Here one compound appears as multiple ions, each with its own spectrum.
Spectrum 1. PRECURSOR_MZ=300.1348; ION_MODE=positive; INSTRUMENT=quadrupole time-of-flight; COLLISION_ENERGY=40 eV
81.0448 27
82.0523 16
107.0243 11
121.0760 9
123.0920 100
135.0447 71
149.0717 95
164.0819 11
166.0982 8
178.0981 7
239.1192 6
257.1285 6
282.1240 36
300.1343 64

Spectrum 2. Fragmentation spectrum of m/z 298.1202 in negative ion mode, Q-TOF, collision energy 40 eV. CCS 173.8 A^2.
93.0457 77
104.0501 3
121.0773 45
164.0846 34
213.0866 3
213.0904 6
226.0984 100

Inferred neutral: 299.1275 from 300.1348 as [M+H]+; 299.1275 from 298.1202 as [M-H]-
formula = C16H17N3O3
fragments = from the [M+H]+ precursor, 282.1240 C16H16N3O2+; 149.0717 C8H9N2O+; 135.0447 C8H7O2+; 123.0920 C7H11N2+; 81.0448 C4H5N2+
smiles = O=C(O)c1cccc(CNC(=O)c2cnc3n2CCCC3)c1
